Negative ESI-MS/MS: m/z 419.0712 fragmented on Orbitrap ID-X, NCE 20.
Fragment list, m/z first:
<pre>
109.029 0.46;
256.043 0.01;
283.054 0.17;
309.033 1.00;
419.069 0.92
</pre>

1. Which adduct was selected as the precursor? [M-H]-
2. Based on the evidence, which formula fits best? C22H16N2O5S
3. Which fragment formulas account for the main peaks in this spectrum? 309.033 C16H9N2O3S-; 283.054 C15H11N2O2S-; 109.029 C6H5O2-
4. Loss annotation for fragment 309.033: C6H6O2
5. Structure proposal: c1(-c2ccc(O)c(O)c2)nc(NC(=O)c2ccc(O)c(O)c2)sc1-c1ccccc1
6. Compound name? COH29
